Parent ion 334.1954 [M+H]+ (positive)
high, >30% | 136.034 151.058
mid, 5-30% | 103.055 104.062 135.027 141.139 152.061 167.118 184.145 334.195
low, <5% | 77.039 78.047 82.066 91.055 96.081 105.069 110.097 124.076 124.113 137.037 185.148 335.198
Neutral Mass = 333.1875
Formula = C18H27N3OS
Precursor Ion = C18H28N3OS+
Fragments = 184.145 C9H18N3O+; 151.058 C9H11S+; 136.034 C8H8S+; 135.027 C8H7S+; 104.062 C8H8+
Smiles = c1cc(SC)ccc1C(C)NC(=O)N1CCC2CCN(C)CC21
Instrument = Bruker timsTOF Pro 2
Collision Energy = stepped 20/40/60 eV
Ccs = 186.4
